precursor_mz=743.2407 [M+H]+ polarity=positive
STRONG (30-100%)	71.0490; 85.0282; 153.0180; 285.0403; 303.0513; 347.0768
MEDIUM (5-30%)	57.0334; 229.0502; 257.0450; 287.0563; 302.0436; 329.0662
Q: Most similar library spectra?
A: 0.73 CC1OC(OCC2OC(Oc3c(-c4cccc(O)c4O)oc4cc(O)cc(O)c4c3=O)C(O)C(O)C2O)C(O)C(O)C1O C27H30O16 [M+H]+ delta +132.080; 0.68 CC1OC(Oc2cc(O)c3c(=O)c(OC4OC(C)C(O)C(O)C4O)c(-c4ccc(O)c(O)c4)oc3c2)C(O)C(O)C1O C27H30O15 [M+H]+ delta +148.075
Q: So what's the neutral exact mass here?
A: 742.2320
Q: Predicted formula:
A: C33H42O19
Q: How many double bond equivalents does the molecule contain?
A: 13
Q: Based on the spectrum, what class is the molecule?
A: Phenylpropanoids and polyketides > Flavonoids > Flavonoid glycosides
Q: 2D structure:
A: CC1OC(OCC2OC(Oc3c(-c4ccc(OCCO)c(OCCO)c4)oc4cc(OCCO)cc(O)c4c3=O)C(O)C(O)C2O)C(O)C(O)C1O
Q: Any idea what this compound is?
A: Troxerutin
Q: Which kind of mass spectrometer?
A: Orbitrap ID-X
Q: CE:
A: NCE 60%
